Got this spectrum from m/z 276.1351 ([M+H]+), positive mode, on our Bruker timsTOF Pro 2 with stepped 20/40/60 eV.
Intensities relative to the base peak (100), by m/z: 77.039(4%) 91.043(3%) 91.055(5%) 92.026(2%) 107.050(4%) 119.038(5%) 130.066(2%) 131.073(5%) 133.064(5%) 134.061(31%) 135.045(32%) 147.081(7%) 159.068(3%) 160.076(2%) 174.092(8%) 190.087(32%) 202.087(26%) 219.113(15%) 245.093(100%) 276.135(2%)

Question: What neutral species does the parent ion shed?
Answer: CH5N (methylamine) to 245.093
Question: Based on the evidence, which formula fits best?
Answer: C14H17N3O3
Question: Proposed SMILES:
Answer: CNC(=O)NCCc1coc(-c2ccc(OC)cc2)n1
